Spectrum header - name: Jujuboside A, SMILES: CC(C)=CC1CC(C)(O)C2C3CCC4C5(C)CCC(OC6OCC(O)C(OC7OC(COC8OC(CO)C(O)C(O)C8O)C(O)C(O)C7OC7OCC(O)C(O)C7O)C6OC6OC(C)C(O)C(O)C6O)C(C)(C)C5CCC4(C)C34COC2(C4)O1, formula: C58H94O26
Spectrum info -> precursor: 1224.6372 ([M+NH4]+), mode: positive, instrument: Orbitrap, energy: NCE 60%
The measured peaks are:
+++ (above 30% of base peak):
97.0280 85.0281 83.0488 71.0489 69.0331
